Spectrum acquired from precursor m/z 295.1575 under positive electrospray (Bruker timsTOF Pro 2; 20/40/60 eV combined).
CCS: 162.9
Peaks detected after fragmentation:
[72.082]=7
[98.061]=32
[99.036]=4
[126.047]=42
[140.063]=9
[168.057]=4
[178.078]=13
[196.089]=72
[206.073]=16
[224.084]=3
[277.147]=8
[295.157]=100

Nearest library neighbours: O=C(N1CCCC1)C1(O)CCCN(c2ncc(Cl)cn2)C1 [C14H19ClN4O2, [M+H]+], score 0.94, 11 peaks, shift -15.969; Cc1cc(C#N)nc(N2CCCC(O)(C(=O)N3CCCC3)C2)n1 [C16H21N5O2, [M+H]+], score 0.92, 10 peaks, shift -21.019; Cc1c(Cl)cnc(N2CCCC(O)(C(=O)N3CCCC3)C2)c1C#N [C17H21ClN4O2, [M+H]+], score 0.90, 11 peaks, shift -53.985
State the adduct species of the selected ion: [M+H]+
Identify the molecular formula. C14H19FN4O2
Which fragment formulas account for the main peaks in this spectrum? 206.073 C10H9FN3O+; 196.089 C9H11FN3O+; 178.078 C9H9FN3+; 126.047 C5H5FN3+; 98.061 C5H8NO+
Which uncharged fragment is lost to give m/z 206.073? C4H11NO
Structure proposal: O=C(N1CCCC1)C1(O)CCCN(c2ncc(F)cn2)C1
